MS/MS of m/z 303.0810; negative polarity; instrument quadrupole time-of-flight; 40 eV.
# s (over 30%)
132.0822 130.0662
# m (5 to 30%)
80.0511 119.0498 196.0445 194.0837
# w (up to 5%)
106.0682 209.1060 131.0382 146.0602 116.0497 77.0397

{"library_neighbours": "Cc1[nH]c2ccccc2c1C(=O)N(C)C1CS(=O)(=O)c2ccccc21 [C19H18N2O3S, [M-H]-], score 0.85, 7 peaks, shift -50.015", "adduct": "[M-H]-", "neutral_mass": "304.0882", "candidate_formulas": "C15H16N2O3S (+0.4 ppm), C15H14ClFN4 (-2.7 ppm), C9H21ClN2O5S (+7.6 ppm), C14H19Cl2FN2 (-8.7 ppm); 60 CHNOPSFCl formulas within 10 ppm", "formula": "C15H16N2O3S", "precursor_ion": "C15H15N2O3S-", "smiles": "Cc1[nH]ccc1C(=O)N(C)C1CS(=O)(=O)c2ccccc21"}
